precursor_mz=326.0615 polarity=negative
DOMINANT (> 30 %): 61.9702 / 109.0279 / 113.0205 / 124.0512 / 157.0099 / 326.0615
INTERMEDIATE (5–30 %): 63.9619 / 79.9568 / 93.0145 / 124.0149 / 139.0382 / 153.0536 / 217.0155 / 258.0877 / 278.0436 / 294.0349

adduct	[M-H]-
neutral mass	327.0689
candidate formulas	C10H19Cl2N5OS (+0.1 ppm), C13H14FN3O4S (-0.4 ppm), C10H18ClF4NO2S (+1.5 ppm); 39 CHNOPSFCl formulas within 5 ppm
formula	C13H14FN3O4S
precursor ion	C13H13FN3O4S-
fragments	124.0512 C5H6N3O-, 109.0279 C4H3N3O-, 79.9568 O3S-, 63.9619 O2S-, 61.9702 NOS-
smiles	COc1ncc(NS(=O)(=O)Cc2ccccc2F)c(OC)n1
instrument	Orbitrap ID-X
collision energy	NCE 20/30/60 merged
